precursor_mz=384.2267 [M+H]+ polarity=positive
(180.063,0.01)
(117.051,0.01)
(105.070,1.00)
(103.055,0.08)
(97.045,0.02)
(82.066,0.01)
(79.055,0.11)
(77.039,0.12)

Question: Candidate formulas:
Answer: C15H34N3O6P (+2.4 ppm), C20H28F3N3O (+2.5 ppm), C10H26F5N9O (+3.6 ppm), C13H34N7O2PS (-9.9 ppm); 47 CHNOPSFCl formulas within 10 ppm
Question: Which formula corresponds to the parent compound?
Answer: C20H28F3N3O
Question: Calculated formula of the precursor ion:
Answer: C20H29F3N3O+
Question: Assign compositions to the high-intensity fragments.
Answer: 105.070 C8H9+, 103.055 C8H7+
Question: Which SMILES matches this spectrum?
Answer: Cc1ccccc1CN1CCC(NC(=O)N2CCCC(C(F)(F)F)C2)CC1
Question: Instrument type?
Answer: Bruker timsTOF Pro 2
Question: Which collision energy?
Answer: 60 eV
Question: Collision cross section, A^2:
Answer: 185.9
